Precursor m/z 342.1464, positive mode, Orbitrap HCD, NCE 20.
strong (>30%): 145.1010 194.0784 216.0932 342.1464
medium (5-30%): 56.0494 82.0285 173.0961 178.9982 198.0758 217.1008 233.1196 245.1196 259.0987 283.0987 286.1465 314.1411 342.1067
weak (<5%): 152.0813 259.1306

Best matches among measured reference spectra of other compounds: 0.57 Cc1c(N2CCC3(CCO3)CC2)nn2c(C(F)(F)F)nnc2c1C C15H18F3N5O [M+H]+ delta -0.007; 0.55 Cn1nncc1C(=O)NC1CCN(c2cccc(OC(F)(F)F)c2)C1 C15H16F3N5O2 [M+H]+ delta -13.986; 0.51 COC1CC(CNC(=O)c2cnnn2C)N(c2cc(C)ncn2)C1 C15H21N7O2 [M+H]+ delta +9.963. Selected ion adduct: [M+H]+. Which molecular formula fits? C16H16FN7O. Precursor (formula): C16H17FN7O+. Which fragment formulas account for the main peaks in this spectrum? 259.0987 C13H12FN4O+; 233.1196 C12H14FN4+; 217.1008 C12H12FN3+; 216.0932 C12H11FN3+; 152.0813 C7H10N3O+; 82.0285 C4H4NO+; 56.0494 C3H6N+. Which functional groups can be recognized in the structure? amide, benzene ring, aryl fluoride. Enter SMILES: Cn1nncc1C(=O)NC1CCc2nnc(-c3ccc(F)cc3)n2C1.
